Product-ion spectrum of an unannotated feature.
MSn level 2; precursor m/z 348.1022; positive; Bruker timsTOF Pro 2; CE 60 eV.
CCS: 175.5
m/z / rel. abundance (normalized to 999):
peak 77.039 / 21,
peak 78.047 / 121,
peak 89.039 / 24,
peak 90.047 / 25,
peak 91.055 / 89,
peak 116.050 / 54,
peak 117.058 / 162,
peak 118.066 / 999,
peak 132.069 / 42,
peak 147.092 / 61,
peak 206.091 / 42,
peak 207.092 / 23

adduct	[M+H]+
formula	C16H17N3O4S
smiles	S(=O)(=O)(NC)c1ccc2c(c1)N(Cc1ccccc1[N+](=O)[O-])CC2
name	N-methyl-1-[(2-nitrophenyl)methyl]-2,3-dihydro-1H-indole-6-sulfonamide
